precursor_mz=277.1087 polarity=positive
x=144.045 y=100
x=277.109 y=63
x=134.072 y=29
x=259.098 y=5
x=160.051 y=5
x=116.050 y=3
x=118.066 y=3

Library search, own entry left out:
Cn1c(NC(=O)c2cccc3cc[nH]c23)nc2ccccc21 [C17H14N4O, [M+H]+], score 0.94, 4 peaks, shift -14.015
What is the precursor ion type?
[M+H]+
Formula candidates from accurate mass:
C16H12N4O (+1.1 ppm), C13H21FOS2 (-1.3 ppm), C10H19F3O3S (+2.6 ppm); 28 CHNOPSFCl formulas within 10 ppm
Predicted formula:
C16H12N4O
State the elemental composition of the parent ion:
C16H13N4O+
Identify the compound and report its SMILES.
O=C(Nc1ccc2c[nH]nc2c1)c1cccc2cc[nH]c12
Instrument:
Bruker timsTOF Pro 2
Energy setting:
20 eV
CCS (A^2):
172.3
